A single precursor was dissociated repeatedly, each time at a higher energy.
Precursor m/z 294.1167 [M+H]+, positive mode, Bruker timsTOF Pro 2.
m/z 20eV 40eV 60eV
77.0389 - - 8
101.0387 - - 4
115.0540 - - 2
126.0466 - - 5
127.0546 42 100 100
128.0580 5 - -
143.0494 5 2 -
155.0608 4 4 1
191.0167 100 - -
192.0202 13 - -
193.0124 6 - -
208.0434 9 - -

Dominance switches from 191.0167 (C10H7O2S+) to 127.0546 (C10H7+) across the collision energy range.
1. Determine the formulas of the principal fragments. 191.0167 C10H7O2S+; 127.0546 C10H7+
2. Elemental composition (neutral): C15H19NO3S
3. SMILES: CC(CO)C(C)NS(=O)(=O)c1cccc2ccccc12
